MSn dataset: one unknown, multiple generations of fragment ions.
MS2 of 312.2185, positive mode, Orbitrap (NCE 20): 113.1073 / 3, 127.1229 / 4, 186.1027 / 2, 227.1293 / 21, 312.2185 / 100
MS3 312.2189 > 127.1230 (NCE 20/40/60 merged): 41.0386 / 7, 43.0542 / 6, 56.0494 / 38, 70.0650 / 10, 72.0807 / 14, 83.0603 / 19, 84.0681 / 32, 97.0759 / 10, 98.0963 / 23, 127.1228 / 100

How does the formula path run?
C18H26N5+ -(C11H11N3)-> C7H15N2+
Which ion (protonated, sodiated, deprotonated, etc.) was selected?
[M+H]+
Neutral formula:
C18H25N5
Structure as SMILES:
CCCN1CCN(c2nc(-c3cccc(C)c3)nnc2C)CC1
